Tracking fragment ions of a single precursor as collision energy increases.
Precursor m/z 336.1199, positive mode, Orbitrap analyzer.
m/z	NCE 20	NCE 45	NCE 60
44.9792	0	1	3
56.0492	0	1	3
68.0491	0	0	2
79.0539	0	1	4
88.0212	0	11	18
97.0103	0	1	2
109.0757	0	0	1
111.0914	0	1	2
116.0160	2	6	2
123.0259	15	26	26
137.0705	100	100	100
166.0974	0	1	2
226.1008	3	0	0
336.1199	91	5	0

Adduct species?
[M+H]+
What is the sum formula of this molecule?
C16H21N3OS2
Resolved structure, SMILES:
Cc1nn(C)c(C)c1C(=O)N1CCSC(c2cccs2)CC1
